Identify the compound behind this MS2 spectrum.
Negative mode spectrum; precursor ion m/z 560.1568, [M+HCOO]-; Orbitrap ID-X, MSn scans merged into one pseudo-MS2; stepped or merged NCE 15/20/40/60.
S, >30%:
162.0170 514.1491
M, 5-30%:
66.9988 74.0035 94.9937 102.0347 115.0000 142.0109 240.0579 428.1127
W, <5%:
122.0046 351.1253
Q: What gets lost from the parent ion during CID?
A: CH2O2 (formic acid from the adduct) to 514.1491
Q: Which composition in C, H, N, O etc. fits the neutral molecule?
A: C27H25ClF3N3O2
Q: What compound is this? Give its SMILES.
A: c1cc(CC(c2cccc(C#N)c2)C(C)NC(=O)C(C)(C)Oc2ccc(C(F)(F)F)cn2)ccc1Cl
